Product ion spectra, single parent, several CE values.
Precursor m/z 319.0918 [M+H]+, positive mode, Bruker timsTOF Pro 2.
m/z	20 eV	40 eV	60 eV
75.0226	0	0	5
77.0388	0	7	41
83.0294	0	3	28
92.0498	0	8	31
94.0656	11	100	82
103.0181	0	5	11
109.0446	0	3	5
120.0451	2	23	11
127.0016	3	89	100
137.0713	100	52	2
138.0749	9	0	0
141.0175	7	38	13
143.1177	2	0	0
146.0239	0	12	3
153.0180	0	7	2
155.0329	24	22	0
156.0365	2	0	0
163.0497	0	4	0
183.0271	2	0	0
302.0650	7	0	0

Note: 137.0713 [C7H9N2O+] is the top peak at low CE, replaced by 127.0016 [C6H4FS+] once the energy is high.
{"fragments": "155.0329 C8H8FS+; 146.0239 C8H4NO2+; 141.0175 C7H6FS+; 137.0713 C7H9N2O+; 127.0016 C6H4FS+; 103.0181 C7H3O+; 94.0656 C6H8N+; 92.0498 C6H6N+", "formula": "C16H15FN2O2S", "smiles": "NC(=O)c1cccc(NC(=O)CCSc2ccc(F)cc2)c1"}
